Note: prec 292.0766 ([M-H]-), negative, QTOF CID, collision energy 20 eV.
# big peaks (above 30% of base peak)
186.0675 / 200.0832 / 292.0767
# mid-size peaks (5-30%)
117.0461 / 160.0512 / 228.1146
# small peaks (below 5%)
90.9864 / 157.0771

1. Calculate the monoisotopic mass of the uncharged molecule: 293.0834
2. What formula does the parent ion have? C13H14N3O3S-
3. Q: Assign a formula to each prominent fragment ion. 228.1146 C13H14N3O-; 200.0832 C11H10N3O-; 186.0675 C10H8N3O-; 160.0512 C8H6N3O-; 117.0461 C7H5N2-
4. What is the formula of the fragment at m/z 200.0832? C11H10N3O-
5. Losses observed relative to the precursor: O2S (sulfur dioxide) to 228.1146
6. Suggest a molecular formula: C13H15N3O3S
7. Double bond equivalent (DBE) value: 8
8. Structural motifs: amide, benzene ring, pyrazole
9. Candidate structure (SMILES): CC1CN(C(=O)c2n[nH]c3ccccc23)CCS1(=O)=O
